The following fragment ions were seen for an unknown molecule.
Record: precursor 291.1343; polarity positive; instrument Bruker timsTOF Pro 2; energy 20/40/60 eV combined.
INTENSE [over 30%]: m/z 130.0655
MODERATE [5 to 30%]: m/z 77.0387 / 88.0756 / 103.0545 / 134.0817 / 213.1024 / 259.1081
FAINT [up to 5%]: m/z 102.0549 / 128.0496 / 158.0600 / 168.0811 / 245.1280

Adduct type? [M+H]+. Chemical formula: C15H18N2O4. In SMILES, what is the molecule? COCCC(NC(=O)Cc1c[nH]c2ccccc12)C(=O)O.
